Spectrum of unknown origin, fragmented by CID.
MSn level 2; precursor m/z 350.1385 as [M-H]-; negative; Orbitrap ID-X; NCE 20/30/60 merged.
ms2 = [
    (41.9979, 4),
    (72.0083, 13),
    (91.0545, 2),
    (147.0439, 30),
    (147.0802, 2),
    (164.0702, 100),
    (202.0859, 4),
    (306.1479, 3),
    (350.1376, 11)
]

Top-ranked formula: C21H21NO4. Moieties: carboxylic acid; amide; benzene ring; furan. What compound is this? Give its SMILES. Cc1cc2occ(CC(=O)NC(Cc3ccccc3)C(=O)O)c2cc1C.
